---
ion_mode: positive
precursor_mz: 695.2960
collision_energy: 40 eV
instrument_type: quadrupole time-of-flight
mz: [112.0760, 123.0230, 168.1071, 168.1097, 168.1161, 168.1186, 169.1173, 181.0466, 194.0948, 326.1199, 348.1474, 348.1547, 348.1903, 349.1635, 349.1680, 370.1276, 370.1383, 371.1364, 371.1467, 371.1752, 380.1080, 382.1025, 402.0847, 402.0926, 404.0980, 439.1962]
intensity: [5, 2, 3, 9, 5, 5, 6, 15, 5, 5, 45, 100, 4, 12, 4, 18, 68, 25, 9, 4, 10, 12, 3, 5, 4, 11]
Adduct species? [2M+H]+
Molecular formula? C18H19F2N3O2
Major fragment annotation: 112.0760 C6H10NO+
Groups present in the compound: amide; benzene ring; piperidine; aryl fluoride
What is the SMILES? c1(C2CC2C(=O)N2CCC(c3nc(C)no3)CC2)cccc(F)c1F
Title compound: 1-[2-(2,3-difluorophenyl)cyclopropanecarbonyl]-4-(3-methyl-1,2,4-oxadiazol-5-yl)piperidine
